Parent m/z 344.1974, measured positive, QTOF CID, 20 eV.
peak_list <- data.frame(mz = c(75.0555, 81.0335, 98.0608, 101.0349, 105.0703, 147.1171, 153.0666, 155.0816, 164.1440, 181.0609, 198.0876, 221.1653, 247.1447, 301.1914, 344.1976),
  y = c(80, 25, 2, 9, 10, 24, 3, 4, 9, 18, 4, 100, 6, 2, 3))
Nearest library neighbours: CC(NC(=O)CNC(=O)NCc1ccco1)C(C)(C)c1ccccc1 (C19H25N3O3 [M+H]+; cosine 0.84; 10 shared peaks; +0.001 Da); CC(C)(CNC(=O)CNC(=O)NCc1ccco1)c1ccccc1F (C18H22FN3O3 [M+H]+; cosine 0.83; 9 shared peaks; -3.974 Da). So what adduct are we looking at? [M+H]+. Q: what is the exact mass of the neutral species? 343.1896. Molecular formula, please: C19H25N3O3. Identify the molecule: 2-({[(furan-2-yl)methyl]carbamoyl}amino)-N-[2-methyl-1-(2-methylphenyl)propan-2-yl]acetamide. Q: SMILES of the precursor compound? Cc1ccccc1CC(C)(C)NC(=O)CNC(=O)NCc1ccco1.
